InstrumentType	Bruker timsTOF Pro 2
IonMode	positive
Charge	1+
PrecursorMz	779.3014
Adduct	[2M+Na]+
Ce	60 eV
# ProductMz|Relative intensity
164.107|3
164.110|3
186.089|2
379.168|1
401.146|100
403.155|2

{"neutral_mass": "378.1555", "formula": "C20H21F3N2O2", "smiles": "O=C(NCCc1ccccc1C(F)(F)F)N1CCOC(c2ccccc2)C1"}
